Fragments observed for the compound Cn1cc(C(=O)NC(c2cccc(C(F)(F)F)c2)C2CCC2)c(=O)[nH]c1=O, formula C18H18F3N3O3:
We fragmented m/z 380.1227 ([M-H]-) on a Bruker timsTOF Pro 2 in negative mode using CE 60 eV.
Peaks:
         m/z (Th)    norm. int. (%)               ion
         234.0536               100
         235.0489                92
         208.0352                20
         185.0578                19          C10H8F3-
         222.0533                14         C12H7F3N-
         238.0863                 8
         262.0829                 7
         214.0496                 7        C10H7F3NO-
         238.0804                 6
          68.9950                 4              CF3-
         215.0570                 4        C10H8F3NO-
         145.0259                 4           C7H4F3-
         250.0837                 4
         145.0448                 4
         222.0620                 3
         205.0742                 3
         104.0382                 2
         265.0978                 2
